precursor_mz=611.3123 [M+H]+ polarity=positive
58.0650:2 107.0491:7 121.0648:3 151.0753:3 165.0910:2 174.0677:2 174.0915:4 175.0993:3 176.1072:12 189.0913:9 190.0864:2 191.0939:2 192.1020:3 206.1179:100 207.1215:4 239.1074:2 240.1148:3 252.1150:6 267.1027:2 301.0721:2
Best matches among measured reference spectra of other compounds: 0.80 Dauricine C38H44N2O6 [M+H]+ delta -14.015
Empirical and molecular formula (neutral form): C37H42N2O6
Precursor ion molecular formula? C37H43N2O6+
What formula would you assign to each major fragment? 252.1150 C17H16O2+, 206.1179 C12H16NO2+, 192.1020 C11H14NO2+, 189.0913 C12H13O2+, 176.1072 C11H14NO+, 174.0915 C11H12NO+, 107.0491 C7H7O+
Assigned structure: COc1cc2c(cc1OC)C(Cc1ccc(O)c(Oc3cc4c(cc3OC)CCN(C)C4Cc3ccc(O)cc3)c1)N(C)CC2
Compound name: Liensinine
Genus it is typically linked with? Nelumbo
MS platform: Orbitrap ID-X
Energy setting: 45% (normalized)
